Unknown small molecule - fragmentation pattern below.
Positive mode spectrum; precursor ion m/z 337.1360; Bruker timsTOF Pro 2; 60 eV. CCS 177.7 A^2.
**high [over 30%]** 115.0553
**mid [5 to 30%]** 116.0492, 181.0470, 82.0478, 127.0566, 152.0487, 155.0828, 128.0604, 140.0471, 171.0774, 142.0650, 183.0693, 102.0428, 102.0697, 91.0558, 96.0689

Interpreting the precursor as [M+H]+ gives M = 337.1360 - 1.0073, i.e. 336.1287 Da.
10 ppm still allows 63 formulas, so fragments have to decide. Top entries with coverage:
C17H18F2N2O3 +0.5 ppm, 100%
C10H18F2N8OS -1.5 ppm, 97%
C11H19F2N6O2P +3.6 ppm, 93%
C10H15F3N8O2 +5.1 ppm, 97%
Fragment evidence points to C17H18F2N2O3; deviation +0.5 ppm, 9 rings plus double bonds.
Annotated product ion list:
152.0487 C11H6N+, loss of C6H13F2NO3
142.0650 C10H8N+, loss of C7H11F2NO3
116.0492 C8H6N+, loss of C9H13F2NO3
102.0697 C5H9FN+, loss of C12H10FNO3
82.0478 C2H6F2N+, loss of C15H13NO3
Give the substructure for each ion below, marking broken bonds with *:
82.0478 *N(*)CC(F)F
Record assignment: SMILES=c12onc(C(=O)N(CC(C)O)CC(F)F)c1CCc1ccccc1-2; formula=C17H18F2N2O3
